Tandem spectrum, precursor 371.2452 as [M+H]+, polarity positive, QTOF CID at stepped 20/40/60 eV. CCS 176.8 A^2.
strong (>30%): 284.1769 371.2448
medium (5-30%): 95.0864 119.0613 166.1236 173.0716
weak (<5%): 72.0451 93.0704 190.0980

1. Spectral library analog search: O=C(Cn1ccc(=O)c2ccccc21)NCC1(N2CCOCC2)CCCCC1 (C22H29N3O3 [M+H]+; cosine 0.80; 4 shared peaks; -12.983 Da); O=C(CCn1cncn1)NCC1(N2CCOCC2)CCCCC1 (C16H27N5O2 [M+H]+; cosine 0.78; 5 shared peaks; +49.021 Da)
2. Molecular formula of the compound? C21H30N4O2
3. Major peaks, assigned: 284.1769 C17H22N3O+, 173.0716 C10H9N2O+, 166.1236 C10H16NO+, 119.0613 C7H7N2+, 95.0864 C7H11+
4. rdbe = 9
5. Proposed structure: O=C(CCn1cnc2ccccc21)NCC1(N2CCOCC2)CCCCC1
